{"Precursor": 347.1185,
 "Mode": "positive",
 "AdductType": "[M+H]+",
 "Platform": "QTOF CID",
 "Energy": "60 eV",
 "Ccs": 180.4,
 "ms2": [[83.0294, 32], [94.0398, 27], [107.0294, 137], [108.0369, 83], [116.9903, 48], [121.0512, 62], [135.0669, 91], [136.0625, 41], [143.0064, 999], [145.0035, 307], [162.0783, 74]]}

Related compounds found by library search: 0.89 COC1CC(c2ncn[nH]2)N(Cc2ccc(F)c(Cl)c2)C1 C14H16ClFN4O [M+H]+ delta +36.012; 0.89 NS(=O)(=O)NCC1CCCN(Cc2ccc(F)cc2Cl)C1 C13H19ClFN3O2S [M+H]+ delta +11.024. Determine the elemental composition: C16H16ClFN6. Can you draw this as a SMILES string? n1ncn2ccnc(N3CCN(Cc4ccc(F)cc4Cl)CC3)c12.
